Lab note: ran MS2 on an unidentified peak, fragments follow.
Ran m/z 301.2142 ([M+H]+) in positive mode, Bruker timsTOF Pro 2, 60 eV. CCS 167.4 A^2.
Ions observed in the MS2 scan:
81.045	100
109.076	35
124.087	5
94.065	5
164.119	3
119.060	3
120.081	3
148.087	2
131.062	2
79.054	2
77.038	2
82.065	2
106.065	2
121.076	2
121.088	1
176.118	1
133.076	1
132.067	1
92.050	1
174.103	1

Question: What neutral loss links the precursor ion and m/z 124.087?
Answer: C10H15N3
Question: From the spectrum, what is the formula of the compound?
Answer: C16H24N6
Question: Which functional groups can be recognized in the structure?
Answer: tertiary amine, pyrrolidine, pyrazole
Question: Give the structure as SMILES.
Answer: CCn1nccc1CN1CCCC1c1ccc(N(C)C)nn1
